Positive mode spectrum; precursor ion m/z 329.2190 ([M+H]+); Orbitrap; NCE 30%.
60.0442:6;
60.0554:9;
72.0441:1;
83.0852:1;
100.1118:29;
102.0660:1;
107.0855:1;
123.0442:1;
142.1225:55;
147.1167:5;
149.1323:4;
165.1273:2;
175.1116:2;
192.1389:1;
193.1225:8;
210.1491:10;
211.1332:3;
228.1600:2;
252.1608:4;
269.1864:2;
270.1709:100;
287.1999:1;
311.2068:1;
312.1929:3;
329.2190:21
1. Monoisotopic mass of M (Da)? 328.2111
2. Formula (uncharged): C15H28N4O4
3. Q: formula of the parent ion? C15H29N4O4+
4. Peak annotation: 270.1709 C14H24NO4+; 252.1608 C14H22NO3+; 210.1491 C12H20NO2+; 193.1225 C12H17O2+; 142.1225 C8H16NO+; 100.1118 C6H14N+; 60.0554 CH6N3+; 60.0442 C2H6NO+
5. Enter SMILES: C(C)(=O)NC(C(CC)CC)C1C(N=C(N)N)CC(C(=O)O)C1O
6. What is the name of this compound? Peramivir
